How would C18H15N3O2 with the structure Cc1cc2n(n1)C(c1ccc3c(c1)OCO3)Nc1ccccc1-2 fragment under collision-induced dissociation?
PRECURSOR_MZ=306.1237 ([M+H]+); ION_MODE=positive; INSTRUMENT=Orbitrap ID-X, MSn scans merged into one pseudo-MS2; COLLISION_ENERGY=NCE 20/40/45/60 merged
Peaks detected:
ProductMz,Intensity
89.038,5.0
103.054,3.4
115.042,7.6
116.049,10.3
128.062,2.7
130.065,2.7
142.052,14.3
143.060,2.8
154.065,4.0
156.081,4.4
157.076,17.6
169.063,26.2
184.087,100.0
306.124,82.1
